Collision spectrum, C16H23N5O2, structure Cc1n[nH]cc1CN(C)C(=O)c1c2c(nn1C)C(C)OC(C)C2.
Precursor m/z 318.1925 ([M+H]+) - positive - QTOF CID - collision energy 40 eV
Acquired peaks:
{"mz_array": [94.066,95.061,121.077,123.056,123.092,147.092,149.072,149.108,151.087,152.083,165.104,167.118,175.088,180.114,206.129,224.140], "intensity_array": [7,100,67,7,40,11,60,25,5,5,5,5,28,27,31,64], "ion": ["","C5H7N2+","C7H9N2+","C6H7N2O+","C7H11N2+","C9H11N2+","C8H9N2O+","C9H13N2+","C8H11N2O+","C7H10N3O+","C9H13N2O+","C9H15N2O+","C10H11N2O+","C9H14N3O+","C11H16N3O+","C11H18N3O2+"]}
